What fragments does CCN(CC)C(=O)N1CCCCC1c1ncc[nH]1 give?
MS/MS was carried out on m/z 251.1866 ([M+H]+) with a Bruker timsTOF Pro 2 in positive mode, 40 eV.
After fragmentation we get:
178.0982 999 C9H12N3O+
100.0760 691 C5H10NO+
72.0447 643 C3H6NO+
135.0922 502 C8H11N2+
108.0685 355 C6H8N2+
107.0606 267 C6H7N2+
81.0450 190 C4H5N2+
109.0399 175
